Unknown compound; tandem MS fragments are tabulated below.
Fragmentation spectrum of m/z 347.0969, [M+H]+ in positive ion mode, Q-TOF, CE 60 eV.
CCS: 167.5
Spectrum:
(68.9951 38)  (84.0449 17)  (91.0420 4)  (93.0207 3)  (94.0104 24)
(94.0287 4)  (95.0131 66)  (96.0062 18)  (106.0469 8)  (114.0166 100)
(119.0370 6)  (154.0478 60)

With [M+H]+ as the ion type, we get M = 347.0969 - 1.0073 = 346.0896.
Of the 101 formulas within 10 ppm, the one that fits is C13H13F3N4O4 (+2.1 ppm, RDBE 8).
Main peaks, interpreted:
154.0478 C5H7F3NO+, loss of C8H7N3O3
114.0166 C2H3F3NO+, loss of C11H11N3O3
106.0469 C4H6F2N+, loss of C9H8FN3O4
96.0062 C2HF3N+, loss of C11H13N3O4
95.0131 C5H3O2+, loss of C8H11F3N4O2
94.0287 C5H4NO+, loss of C8H10F3N3O3
94.0104 C2H2F2NO+, loss of C11H12FN3O3
84.0449 C4H6NO+, loss of C9H8F3N3O3
68.9951 CF3+, loss of C12H14N4O4
Candidate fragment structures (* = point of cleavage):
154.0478 *C(C)(C)NC(=O)C(F)(F)F
114.0166 *NC(=O)C(F)(F)F
68.9951 *C(F)(F)F
In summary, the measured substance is CC(C)(NC(=O)C(F)(F)F)C(=O)NCc1noc(-c2ccco2)n1, of composition C13H13F3N4O4.
